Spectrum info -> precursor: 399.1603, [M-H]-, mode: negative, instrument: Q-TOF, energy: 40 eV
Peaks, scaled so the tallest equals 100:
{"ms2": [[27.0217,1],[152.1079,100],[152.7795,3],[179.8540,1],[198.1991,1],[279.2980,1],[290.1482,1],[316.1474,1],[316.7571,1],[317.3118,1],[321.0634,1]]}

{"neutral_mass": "400.1681", "formula": "C19H24N6O2S", "groups": "sulfonamide, benzene ring, piperidine", "smiles": "C1CCN(S(=O)(=O)c2ccc(CNc3ccc4nnc(C)n4n3)cc2)CC1C"}
